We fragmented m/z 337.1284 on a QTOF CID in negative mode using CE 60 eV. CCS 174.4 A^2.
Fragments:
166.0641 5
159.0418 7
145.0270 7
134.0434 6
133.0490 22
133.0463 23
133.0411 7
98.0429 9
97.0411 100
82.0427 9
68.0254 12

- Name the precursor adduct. [M-H]-
- Monoisotopic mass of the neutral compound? 338.1354
- Can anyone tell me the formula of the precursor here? C16H16F3N4O-
- Assign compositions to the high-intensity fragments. 159.0418 C8H6F3-; 145.0270 C7H4F3-; 133.0463 C9H6F-; 68.0254 C2H2N3-
- Assign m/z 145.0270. C7H4F3-
- Loss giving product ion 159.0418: C8H10N4O
- Molecular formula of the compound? C16H17F3N4O
- Double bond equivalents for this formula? 9
- Groups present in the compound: amide, benzene ring, trifluoromethyl
- Give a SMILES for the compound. O=C(Cn1ccnn1)NC1CCCC1c1ccccc1C(F)(F)F
